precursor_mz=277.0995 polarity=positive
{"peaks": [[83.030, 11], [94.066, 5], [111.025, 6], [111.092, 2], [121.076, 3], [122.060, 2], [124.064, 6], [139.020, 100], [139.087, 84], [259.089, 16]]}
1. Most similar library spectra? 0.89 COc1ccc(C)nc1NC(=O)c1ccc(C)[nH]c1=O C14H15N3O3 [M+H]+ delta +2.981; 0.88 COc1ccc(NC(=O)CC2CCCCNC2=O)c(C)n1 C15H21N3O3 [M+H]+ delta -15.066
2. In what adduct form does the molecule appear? [M+H]+
3. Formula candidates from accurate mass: C8H15F3N2O5 (-3.9 ppm), C14H13FN2O3 (+4.4 ppm), C6H18ClFN6OS (-4.8 ppm), C10H19ClF2O4 (-6.4 ppm), C9H14ClFN6O (+7.5 ppm); 37 CHNOPSFCl formulas within 10 ppm
4. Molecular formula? C14H13FN2O3
5. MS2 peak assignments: 259.089 C14H12FN2O2+, 139.020 C7H4FO2+, 111.025 C6H4FO+, 83.030 C5H4F+
6. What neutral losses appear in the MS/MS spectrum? H2O (water) to 259.089
7. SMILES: c1cc(O)cc(F)c1C(=O)Nc1cc(C)cnc1OC
8. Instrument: Bruker timsTOF Pro 2
9. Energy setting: 40 eV
